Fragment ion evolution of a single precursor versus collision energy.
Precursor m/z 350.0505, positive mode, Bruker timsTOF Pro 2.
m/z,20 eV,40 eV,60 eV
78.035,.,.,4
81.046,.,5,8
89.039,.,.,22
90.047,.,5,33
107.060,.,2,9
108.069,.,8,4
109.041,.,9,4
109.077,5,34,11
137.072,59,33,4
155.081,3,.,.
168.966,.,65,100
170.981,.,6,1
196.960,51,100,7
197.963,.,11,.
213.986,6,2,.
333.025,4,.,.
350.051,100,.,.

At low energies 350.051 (C15H17BrN3O2+) dominates the spectrum; 168.966 (C7H6Br+) does so at high energies.
adduct: [M+H]+
fragments: 196.960 C8H6BrO+; 168.966 C7H6Br+; 137.072 C7H9N2O+; 109.077 C6H9N2+; 90.047 C7H6+; 89.039 C7H5+
formula: C15H16BrN3O2
smiles: Cc1c(Br)cccc1C(=O)NC1(c2ncc[nH]2)CCOC1
